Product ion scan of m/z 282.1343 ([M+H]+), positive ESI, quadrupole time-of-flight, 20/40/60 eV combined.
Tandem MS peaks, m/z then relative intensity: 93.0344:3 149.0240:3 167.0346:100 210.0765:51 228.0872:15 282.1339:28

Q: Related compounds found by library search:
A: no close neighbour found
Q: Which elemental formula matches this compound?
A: C14H19NO5
Q: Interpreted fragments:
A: 228.0872 C10H14NO5+; 210.0765 C10H12NO4+; 167.0346 C8H7O4+; 93.0344 C6H5O+
Q: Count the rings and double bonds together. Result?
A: 6
Q: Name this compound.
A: 2-ethyl-5-(5-methyl-1,4-oxazepane-4-carbonyl)furan-3-carboxylic acid
Q: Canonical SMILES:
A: C1COCCC(C)N1C(=O)c1cc(C(=O)O)c(CC)o1
